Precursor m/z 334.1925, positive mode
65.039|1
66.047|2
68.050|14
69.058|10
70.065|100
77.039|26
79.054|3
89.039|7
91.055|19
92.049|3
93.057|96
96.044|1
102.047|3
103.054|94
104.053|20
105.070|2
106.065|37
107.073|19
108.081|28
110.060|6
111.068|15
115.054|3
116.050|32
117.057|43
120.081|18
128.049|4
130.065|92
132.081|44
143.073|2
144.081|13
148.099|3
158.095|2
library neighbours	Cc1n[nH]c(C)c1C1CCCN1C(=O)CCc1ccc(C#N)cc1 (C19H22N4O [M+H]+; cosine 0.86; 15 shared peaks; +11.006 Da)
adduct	[M+H]+
neutral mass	333.1841
formula	C21H23N3O
precursor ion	C21H24N3O+
fragments	103.054 C8H7+; 93.057 C6H7N+; 70.065 C4H8N+
diagnostic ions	91.055 = benzyl/tropylium; 77.039 = phenyl; 70.065 = pyrrolinium (proline/pyrrolidine immonium)
smiles	CN(c1ccccc1)C1CCN(C(=O)CCc2ccc(C#N)cc2)C1
name	4-(3-{3-[methyl(phenyl)amino]pyrrolidin-1-yl}-3-oxopropyl)benzonitrile
instrument	Bruker timsTOF Pro 2
collision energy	60 eV
ccs	174.9
